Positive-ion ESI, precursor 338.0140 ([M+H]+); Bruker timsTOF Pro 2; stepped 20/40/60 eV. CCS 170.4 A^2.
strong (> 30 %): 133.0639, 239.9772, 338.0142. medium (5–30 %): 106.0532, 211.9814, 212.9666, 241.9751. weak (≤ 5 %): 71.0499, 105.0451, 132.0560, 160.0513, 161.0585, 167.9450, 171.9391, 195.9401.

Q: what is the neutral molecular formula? C13H12BrN3O3
2D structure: O=C(Nc1cc(-c2ccc(Br)o2)ncn1)C1CCCO1
